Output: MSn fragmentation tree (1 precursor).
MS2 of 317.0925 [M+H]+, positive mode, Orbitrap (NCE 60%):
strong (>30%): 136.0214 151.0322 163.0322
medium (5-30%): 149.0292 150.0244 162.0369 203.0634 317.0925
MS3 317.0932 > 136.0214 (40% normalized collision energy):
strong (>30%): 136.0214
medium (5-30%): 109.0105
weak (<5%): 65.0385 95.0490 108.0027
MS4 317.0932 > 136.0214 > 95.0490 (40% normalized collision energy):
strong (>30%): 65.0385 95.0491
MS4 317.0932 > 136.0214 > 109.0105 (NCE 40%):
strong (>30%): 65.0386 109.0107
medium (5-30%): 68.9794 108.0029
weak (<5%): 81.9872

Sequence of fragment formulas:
C14H16F3N2OS+ -(C7H10F3NO)-> C7H6NS+ -(CHN)-> C6H5S+
Suggest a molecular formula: C14H15F3N2OS
SMILES: OC(C1CCN(c2nc3ccccc3s2)CC1)C(F)(F)F
